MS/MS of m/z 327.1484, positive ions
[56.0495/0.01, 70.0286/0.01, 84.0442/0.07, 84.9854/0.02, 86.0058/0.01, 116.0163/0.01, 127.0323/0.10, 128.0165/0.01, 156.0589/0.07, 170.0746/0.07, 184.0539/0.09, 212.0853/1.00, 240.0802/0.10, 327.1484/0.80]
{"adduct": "[M+H]+", "neutral_mass": "326.1413", "candidate_formulas": "C14H22N4O3S (-0.4 ppm), C14H28ClO4P (-0.8 ppm), C11H23FN4O4S (-3.9 ppm); 21 CHNOPSFCl formulas within 5 ppm", "formula": "C14H22N4O3S", "fragments": "240.0802 C10H14N3O2S+, 212.0853 C9H14N3OS+, 184.0539 C7H10N3OS+, 127.0323 C5H7N2S+, 84.0442 C4H6NO+", "name": "2-(morpholine-4-carbonyl)-4-[5-(propan-2-yl)-1,3,4-thiadiazol-2-yl]morpholine", "smiles": "CC(C)c1nnc(N2CCOC(C(=O)N3CCOCC3)C2)s1", "instrument": "Orbitrap ID-X", "collision_energy": "stepped or merged NCE 20/45/60"}
